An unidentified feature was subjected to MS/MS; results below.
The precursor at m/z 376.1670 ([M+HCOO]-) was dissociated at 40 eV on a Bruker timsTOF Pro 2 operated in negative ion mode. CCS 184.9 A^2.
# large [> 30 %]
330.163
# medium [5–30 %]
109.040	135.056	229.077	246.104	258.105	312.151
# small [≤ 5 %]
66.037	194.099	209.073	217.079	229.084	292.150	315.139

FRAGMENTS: 330.163 C18H21FN3O2-; 312.151 C18H19FN3O-; 135.056 C7H7N2O-
FORMULA: C18H22FN3O2
RDBE: 9
GROUPS: amide; alcohol; aniline nitrogen; benzene ring; piperidine; aryl fluoride
SMILES: CC(NC(=O)c1ccc[nH]1)c1cc(F)ccc1N1CCC(O)CC1
